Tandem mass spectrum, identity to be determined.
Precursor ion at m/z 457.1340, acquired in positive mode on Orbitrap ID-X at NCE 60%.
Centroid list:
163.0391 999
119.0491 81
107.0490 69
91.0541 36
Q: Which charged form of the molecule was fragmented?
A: [M+H]+
Q: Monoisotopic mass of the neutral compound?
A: 456.1268
Q: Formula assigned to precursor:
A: C20H25O12+
Q: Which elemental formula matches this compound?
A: C20H24O12
Q: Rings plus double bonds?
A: 9
Q: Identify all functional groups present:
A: alcohol; glycoside; benzene ring
Q: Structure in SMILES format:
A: O=c1ccc2ccc(OC3OC(COC4OCC(O)(CO)C4O)C(O)C(O)C3O)cc2o1
Q: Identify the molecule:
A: apiosylskimmin
